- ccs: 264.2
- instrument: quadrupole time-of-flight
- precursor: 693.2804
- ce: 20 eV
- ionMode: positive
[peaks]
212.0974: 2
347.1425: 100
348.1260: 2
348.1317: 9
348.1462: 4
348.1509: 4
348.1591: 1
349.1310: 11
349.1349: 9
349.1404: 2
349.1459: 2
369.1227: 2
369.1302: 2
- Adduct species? [2M+H]+
- Monoisotopic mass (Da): 346.1363
- Which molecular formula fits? C15H23FN2O4S
- Formula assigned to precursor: C30H47F2N4O8S2+
